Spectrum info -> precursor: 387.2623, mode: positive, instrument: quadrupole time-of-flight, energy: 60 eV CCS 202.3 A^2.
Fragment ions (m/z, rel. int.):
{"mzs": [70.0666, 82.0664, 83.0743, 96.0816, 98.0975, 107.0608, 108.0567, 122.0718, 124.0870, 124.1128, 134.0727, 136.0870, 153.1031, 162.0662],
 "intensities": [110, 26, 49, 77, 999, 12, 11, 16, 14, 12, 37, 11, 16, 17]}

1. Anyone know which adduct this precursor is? [M+H]+
2. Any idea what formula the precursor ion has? C19H31N8O+
3. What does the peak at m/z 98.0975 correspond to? C6H12N+
4. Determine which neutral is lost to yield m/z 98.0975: C13H19N7O
5. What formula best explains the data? C19H30N8O
6. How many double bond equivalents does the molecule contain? 9
7. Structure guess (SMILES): Cc1c(C(=O)NC2CCN(C3CCN(C)CC3)CC2)nnn1-c1ccn(C)n1
8. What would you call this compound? 5-methyl-1-(1-methyl-1H-pyrazol-3-yl)-N-{1'-methyl-[1,4'-bipiperidin]-4-yl}-1H-1,2,3-triazole-4-carboxamide
